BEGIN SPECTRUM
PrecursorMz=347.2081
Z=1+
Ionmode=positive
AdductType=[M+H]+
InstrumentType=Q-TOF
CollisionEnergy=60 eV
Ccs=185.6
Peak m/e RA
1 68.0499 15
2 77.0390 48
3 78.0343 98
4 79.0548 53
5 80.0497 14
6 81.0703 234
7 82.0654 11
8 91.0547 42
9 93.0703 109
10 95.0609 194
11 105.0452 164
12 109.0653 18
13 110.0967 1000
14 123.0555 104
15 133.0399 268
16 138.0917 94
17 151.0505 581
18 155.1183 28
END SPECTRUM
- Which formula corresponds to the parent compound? C18H26N4O3
- Inferred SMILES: C12(C(N)=O)CCCC1CN(C(=O)Nc1cc(C)cnc1OC(C)C)C2
- Any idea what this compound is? rac-(3aR,6aR)-N2-[5-methyl-2-(propan-2-yloxy)pyridin-3-yl]-octahydrocyclopenta[c]pyrrole-2,3a-dicarboxamide
